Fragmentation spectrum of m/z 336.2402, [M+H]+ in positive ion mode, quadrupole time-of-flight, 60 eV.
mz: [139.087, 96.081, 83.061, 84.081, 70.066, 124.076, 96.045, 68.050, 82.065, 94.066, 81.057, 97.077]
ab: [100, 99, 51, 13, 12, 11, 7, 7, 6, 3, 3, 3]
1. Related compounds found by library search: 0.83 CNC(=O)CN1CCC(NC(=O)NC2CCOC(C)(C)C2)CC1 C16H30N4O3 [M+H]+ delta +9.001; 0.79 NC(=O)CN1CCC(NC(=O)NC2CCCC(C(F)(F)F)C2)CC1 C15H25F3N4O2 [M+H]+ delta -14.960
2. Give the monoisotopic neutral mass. 335.2321
3. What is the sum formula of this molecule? C17H29N5O2
4. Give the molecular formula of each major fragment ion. 139.087 C7H11N2O+; 96.081 C6H10N+; 84.081 C5H10N+; 83.061 C4H7N2+; 70.066 C4H8N+
5. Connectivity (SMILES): N#CCCNC(=O)CN1CCC(NC(=O)NC2CCCCC2)CC1
6. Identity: N-(2-cyanoethyl)-2-{4-[(cyclohexylcarbamoyl)amino]piperidin-1-yl}acetamide
